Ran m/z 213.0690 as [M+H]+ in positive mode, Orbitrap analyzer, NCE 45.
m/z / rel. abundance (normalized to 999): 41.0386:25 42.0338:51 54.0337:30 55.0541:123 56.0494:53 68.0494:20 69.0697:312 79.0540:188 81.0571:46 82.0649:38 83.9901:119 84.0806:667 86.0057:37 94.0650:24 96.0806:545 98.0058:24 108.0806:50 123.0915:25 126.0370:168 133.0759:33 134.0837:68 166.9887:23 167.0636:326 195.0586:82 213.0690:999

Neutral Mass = 212.0619
Precursor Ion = C9H13N2O2S+
Fragments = 195.0586 C9H11N2OS+, 167.0636 C8H11N2S+, 84.0806 C5H10N+, 83.9901 C3H2NS+, 69.0697 C5H9+, 56.0494 C3H6N+, 55.0541 C4H7+, 42.0338 C2H4N+
Neutral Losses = H2O (water) to 195.0586; CH2O2 (formic acid (or H2O + CO)) to 167.0636
Diagnostic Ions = 84.0806 = tetrahydropyridinium (piperidine type)
Formula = C9H12N2O2S
Rdbe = 5
Groups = carboxylic acid, piperidine, thiazole
Smiles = O=C(O)c1csc(N2CCCCC2)n1
